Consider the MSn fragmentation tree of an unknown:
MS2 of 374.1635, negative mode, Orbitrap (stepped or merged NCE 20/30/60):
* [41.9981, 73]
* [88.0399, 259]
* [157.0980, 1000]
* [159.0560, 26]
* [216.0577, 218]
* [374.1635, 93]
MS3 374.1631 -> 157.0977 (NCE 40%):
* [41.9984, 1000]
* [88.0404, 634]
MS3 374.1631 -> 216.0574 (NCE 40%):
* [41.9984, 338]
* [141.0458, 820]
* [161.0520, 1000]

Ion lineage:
C18H21FN5O3- -(C11H8FN3O)-> C7H13N2O2-
C18H21FN5O3- -(C7H14N2O2)-> C11H7FN3O-
- Which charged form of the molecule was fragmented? [M-H]-
- Formula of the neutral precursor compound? C18H22FN5O3
- Propose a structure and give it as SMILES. COCC(=O)N1CCN(C(=O)NCc2ccc(-n3ccnc3)c(F)c2)CC1
